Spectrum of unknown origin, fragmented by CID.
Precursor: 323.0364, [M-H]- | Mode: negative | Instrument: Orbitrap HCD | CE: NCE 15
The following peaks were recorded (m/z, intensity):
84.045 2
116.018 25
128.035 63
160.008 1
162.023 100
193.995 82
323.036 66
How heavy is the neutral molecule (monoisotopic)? 324.0450
PRECURSOR_FORMULA: C10H15N2O6S2-
Exercise: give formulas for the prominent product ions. 193.995 C5H8NO3S2-, 162.023 C5H8NO3S-, 128.035 C5H6NO3-, 116.018 C4H6NOS-
What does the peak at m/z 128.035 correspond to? C5H6NO3-
How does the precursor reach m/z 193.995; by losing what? C5H7NO3
Empirical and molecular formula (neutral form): C10H16N2O6S2
Total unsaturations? 4
What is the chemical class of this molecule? Amino acids, peptides, and analogues
What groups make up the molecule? carboxylic acid, amide
What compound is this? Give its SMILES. CC(=O)NC(CSSCC(NC(C)=O)C(=O)O)C(=O)O
What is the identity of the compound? N,N'-Diacetyl-L-cystine
